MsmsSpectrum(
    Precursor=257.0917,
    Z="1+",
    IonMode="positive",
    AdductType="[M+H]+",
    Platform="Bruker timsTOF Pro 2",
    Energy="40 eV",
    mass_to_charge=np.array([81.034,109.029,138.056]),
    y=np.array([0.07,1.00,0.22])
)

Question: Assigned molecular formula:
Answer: C14H12N2O3
Question: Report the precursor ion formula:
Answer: C14H13N2O3+
Question: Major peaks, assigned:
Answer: 138.056 C7H8NO2+; 109.029 C6H5O2+; 81.034 C5H5O+
Question: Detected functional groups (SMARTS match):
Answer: amide; nitrile; benzene ring; furan
Question: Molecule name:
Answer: 3-[(3-cyanophenoxy)methyl]-N-methylfuran-2-carboxamide
Question: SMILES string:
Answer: O=C(NC)c1occc1COc1cccc(C#N)c1
